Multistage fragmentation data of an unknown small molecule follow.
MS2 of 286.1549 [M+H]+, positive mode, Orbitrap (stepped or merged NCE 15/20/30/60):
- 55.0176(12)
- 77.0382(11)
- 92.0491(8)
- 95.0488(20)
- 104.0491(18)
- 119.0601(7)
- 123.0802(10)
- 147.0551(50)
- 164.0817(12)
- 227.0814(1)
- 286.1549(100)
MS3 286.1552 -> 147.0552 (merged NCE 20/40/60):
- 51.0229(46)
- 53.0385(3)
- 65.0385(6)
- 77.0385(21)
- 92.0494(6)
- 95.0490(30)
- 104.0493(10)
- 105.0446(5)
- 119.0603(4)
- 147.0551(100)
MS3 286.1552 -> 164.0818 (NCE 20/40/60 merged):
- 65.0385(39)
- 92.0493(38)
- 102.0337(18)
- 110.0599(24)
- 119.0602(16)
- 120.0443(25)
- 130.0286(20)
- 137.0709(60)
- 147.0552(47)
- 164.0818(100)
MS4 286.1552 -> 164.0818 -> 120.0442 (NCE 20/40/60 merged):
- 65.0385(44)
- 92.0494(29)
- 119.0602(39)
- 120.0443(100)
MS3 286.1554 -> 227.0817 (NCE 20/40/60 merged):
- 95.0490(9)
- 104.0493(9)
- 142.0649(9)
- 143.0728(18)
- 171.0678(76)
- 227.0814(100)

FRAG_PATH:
C16H20N3O2+ -(C8H13NO)-> C8H7N2O+
C16H20N3O2+ -(C8H10O)-> C8H10N3O+ -(CH4N2)-> C7H6NO+
C16H20N3O2+ -(C3H9N)-> C13H11N2O2+
Formula: C16H19N3O2
Smiles: Nc1noc2cc(CNC(=O)C3CC34CCCC4)ccc12
Name: N-[(3-amino-1,2-benzoxazol-6-yl)methyl]spiro[2.4]heptane-1-carboxamide
